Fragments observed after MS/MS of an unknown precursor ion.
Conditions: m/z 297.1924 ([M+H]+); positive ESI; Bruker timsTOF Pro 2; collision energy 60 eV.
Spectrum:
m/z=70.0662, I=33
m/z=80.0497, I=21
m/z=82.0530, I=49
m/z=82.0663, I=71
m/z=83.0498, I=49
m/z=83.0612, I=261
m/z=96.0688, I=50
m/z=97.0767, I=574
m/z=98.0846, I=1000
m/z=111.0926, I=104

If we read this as [M+H]+, the neutral should be 297.1924 - 1.0073 = 296.1851 Da.
Elemental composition C14H24N4O3 (+1.0 ppm, RDBE 5), picked from 12 formulas within 10 ppm.
Here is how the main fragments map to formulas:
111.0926 C6H11N2+, loss of C8H14N2O3
98.0846 C5H10N2+, loss of C9H15N2O3
97.0767 C5H9N2+, loss of C9H16N2O3
96.0688 C5H8N2+, loss of C9H17N2O3
83.0612 C4H7N2+, loss of C10H18N2O3
83.0498 C5H7O+, loss of C9H18N4O2
82.0663 C5H8N+, loss of C9H17N3O3
82.0530 C4H6N2+, loss of C10H19N2O3
70.0662 C4H8N+, loss of C10H17N3O3
Portions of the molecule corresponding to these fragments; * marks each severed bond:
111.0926 *CN1CCN(C)C(*)C1
98.0846 *C1CN(*)CCN1C
97.0767 *C1CN(*)CCN1C
96.0688 *C1CN(*)CCN1C
What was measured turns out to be COC1(CN2CCN(C)C(c3nc(C)no3)C2)CCOC1, i.e. C14H24N4O3.
